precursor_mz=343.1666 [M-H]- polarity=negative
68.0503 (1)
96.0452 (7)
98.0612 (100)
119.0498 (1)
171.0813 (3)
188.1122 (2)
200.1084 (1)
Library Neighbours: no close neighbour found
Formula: C19H24N2O4
Smiles: O=C(O)C1CCN(C(=O)c2ccc(CN3CCCCC3=O)cc2)CC1
Instrument: Bruker timsTOF Pro 2
Collision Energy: 60 eV
Ccs: 200.5
